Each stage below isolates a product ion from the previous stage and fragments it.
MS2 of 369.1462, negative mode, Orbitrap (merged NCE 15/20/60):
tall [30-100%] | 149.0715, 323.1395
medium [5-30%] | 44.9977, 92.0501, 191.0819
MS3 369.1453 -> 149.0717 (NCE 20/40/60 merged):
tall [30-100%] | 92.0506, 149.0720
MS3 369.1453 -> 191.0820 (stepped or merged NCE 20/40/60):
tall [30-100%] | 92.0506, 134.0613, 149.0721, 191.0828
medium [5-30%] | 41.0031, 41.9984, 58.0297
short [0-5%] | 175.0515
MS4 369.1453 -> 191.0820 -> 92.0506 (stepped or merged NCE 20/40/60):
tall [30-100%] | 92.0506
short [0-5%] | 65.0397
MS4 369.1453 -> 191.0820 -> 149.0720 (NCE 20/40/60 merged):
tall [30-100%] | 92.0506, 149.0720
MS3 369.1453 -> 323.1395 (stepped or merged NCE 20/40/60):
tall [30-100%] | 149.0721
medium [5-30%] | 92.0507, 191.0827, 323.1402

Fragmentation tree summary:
C20H21N2O5- -(C12H12O4)-> C8H9N2O-
C20H21N2O5- -(C10H10O3)-> C10H11N2O2- -(C4H5NO2)-> C6H6N-
C20H21N2O5- -(C10H10O3)-> C10H11N2O2- -(C2H2O)-> C8H9N2O-
C20H21N2O5- -(CH2O2)-> C19H19N2O3-
adduct: [M+HCOO]-
formula: C19H20N2O3
smiles: CNC(=O)c1cccc(NC(=O)CC2OCCc3ccccc32)c1
